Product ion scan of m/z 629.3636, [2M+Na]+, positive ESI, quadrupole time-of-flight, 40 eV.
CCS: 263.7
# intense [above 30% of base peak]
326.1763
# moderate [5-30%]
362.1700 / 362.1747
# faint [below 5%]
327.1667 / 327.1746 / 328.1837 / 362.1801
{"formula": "C15H29NO3S"}
